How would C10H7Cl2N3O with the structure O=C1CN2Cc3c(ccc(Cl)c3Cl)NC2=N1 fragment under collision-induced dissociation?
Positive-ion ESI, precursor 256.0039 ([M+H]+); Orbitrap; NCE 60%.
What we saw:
| m/z | rel. int. |
|---|---|
| 151.019 | 110 |
| 171.972 | 110 |
| 198.983 | 999 |
| 228.010 | 46 |
